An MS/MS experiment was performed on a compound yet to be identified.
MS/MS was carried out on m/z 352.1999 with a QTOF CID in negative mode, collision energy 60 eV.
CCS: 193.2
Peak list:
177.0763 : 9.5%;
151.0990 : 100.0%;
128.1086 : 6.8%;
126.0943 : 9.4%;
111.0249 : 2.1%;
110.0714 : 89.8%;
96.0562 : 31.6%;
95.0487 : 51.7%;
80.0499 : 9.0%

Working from [M+HCOO]-: M = 352.1999 - 44.9982 = 307.2017 Da.
Mass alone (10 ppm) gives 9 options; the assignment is C15H25N5O2, error +2.8 ppm, RDBE 6.
Peak-by-peak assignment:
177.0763 C8H9N4O-, loss of C8H17NO3
151.0990 C7H11N4-, loss of C9H15NO4
128.1086 C7H14NO-, loss of C9H12N4O3
126.0943 C7H12NO-, loss of C9H14N4O3
110.0714 C5H8N3-, loss of C11H18N2O4
96.0562 C4H6N3-, loss of C12H20N2O4
95.0487 C6H7O-, loss of C10H19N5O3
80.0499 C5H6N-, loss of C11H20N4O4
The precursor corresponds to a C15H25N5O2 species with structure Cc1nc2n(n1)CC(NC(=O)NCC1CC(C)(C)CO1)CC2.
Isomers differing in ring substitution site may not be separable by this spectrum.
